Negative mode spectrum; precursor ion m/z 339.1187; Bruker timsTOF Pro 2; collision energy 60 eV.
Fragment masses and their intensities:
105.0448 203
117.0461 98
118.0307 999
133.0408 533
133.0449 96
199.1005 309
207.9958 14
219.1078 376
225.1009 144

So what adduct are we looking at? [M-H]-
Suggest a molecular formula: C16H21FN2O3S
Functional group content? amide, benzene ring
SMILES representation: CS(C)(=O)=NC(=O)c1ccc(NC(=O)C2CCC(F)CC2)cc1
Name: N-[dimethyl(oxo)-lambda6-sulfanylidene]-4-(4-fluorocyclohexaneamido)benzamide
